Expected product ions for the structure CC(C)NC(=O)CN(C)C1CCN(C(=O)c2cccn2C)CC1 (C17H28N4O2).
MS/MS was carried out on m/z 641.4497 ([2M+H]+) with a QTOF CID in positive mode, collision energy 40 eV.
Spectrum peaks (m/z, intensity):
mz	94.0646	108.0445	234.1633	321.2287
Height	11	6	7	100
assignment	C6H8N+	C6H6NO+	-	C17H29N4O2+
